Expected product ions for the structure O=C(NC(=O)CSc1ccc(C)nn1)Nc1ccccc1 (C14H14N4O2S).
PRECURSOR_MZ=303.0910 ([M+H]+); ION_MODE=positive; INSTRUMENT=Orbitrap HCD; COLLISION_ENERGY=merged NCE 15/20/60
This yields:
- large (over 30%): 139.032 [C6H7N2S+], 167.027 [C7H7N2OS+], 210.033 [C8H8N3O2S+]
- medium (5 to 30%): 112.021, 119.060 [C7H7N2+]
- small (up to 5%): 95.060 [C5H7N2+], 126.024 [C5H6N2S+], 177.066 [C9H9N2O2+]
